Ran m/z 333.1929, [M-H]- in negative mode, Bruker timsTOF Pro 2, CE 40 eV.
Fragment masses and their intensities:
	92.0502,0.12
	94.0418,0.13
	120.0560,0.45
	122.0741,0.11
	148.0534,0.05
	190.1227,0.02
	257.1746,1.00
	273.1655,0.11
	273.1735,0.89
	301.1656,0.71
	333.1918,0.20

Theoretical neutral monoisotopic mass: 334.2005
What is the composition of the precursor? C17H25N4O3-
Assigned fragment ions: 301.1656 C16H21N4O2-; 273.1735 C15H21N4O-; 257.1746 C15H21N4-; 120.0560 C6H6N3-; 94.0418 C4H4N3-
State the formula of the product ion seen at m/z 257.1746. C15H21N4-
Neutral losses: CH4O (methanol) to 301.1656
Neutral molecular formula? C17H26N4O3
Rings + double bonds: 7
Structural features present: ester, amide, methoxy
What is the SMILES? COC(=O)C(CC1CCCCC1)NC(=O)C1CCc2[nH]nnc2C1
